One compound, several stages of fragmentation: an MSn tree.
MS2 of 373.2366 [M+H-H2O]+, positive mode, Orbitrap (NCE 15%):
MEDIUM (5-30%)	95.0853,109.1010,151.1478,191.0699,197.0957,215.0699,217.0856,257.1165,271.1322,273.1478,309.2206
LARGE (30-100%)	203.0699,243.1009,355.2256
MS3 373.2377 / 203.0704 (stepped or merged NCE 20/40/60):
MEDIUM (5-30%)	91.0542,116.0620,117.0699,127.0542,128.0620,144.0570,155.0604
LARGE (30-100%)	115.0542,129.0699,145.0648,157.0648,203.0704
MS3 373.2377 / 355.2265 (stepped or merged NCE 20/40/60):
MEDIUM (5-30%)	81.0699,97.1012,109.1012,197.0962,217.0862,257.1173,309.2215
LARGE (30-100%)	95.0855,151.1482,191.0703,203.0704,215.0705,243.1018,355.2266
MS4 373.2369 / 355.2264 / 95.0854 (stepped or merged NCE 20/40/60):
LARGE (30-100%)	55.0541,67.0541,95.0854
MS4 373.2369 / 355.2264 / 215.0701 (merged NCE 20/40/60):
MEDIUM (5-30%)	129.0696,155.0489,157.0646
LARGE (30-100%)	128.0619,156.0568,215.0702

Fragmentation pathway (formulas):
C23H33O4+, minus C11H22O gives C12H11O3+
C23H33O4+, minus H2O gives C23H31O3+, minus C16H20O3 gives C7H11+
C23H33O4+, minus H2O gives C23H31O3+, minus C10H20 gives C13H11O3+
1. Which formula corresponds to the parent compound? C23H34O5
2. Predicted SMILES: CCCCCC(O)CCC1C(O)CC2Cc3c(cccc3OCC(=O)O)CC21
3. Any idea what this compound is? Treprostinil
